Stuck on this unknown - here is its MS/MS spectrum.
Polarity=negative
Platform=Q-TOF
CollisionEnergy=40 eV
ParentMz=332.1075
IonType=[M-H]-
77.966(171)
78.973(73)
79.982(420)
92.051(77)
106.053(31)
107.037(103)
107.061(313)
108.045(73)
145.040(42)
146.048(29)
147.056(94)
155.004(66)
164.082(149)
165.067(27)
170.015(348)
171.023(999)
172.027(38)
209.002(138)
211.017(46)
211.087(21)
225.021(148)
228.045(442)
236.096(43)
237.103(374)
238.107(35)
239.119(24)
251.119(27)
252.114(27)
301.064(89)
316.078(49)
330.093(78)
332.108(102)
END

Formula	C16H19N3O3S
Smiles	Cc1ccc(CN(C)C(=O)c2cc(S(N)(=O)=O)cnc2C)cc1
